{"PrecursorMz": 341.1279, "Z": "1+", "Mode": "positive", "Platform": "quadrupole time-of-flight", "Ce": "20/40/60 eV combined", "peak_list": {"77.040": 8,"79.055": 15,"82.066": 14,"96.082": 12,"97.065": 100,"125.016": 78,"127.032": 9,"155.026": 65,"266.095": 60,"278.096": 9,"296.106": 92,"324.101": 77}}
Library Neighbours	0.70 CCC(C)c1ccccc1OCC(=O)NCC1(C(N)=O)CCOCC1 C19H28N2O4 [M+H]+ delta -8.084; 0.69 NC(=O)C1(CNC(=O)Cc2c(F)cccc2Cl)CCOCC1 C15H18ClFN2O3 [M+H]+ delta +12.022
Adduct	[M+H]+
Neutral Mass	340.1190
Formula	C16H21ClN2O4
Fragments	324.101 C16H19ClNO4+; 296.106 C15H19ClNO3+; 266.095 C14H17ClNO2+; 155.026 C8H8ClO+; 125.016 C7H6Cl+; 97.065 C6H9O+; 82.066 C5H8N+; 79.055 C6H7+
Diagnostic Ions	125.016 = chlorobenzyl, 77.040 = phenyl
Smiles	c1c(Cl)ccc(OCC(=O)NCC2(C(N)=O)CCOCC2)c1C
